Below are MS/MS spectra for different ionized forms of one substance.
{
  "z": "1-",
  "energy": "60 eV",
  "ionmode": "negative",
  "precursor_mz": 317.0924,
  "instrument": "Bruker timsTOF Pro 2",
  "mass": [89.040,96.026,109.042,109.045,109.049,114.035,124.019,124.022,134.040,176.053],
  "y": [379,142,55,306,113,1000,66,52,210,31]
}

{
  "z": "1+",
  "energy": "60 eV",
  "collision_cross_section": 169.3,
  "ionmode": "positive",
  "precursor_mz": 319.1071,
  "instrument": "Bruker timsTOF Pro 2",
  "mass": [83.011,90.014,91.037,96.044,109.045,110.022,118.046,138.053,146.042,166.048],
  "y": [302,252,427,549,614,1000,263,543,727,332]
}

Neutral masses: 318.0997 from 317.0924 as [M-H]-, 318.0998 from 319.1071 as [M+H]+.
Which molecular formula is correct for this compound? C14H14F4N2O2
Give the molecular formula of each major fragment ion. from the [M+H]+ precursor, 146.042 C6H6F2NO+; 138.053 C5H7F3N+; 110.022 C3H3F3N+; 109.045 C7H6F+; 96.044 C5H6NO+
Canonical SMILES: Cc1ccc(F)cc1C(=O)NC1CC(=O)N(CC(F)(F)F)C1
